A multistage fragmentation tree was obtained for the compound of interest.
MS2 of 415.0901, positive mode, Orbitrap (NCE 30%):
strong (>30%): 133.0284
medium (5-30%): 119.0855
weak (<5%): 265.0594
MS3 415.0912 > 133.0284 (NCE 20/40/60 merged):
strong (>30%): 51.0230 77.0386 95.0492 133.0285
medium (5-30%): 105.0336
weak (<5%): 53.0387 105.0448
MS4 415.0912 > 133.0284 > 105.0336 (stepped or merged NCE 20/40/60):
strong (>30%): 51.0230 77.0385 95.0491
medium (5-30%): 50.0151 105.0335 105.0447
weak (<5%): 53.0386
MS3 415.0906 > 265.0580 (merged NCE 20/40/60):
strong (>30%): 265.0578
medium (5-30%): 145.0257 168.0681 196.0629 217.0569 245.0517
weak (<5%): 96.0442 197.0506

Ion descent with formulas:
C21H14F3N2O4+ -(C13H9F3N2O2)-> C8H5O2+ -(CO)-> C7H5O+
C21H14F3N2O4+ -(C8H6O3)-> C13H8F3N2O+
ADDUCT: [M+H]+
FORMULA: C21H13F3N2O4
NAME: Talniflumate
SMILES: O=C1OC(OC(=O)c2cccnc2Nc2cccc(C(F)(F)F)c2)c2ccccc21
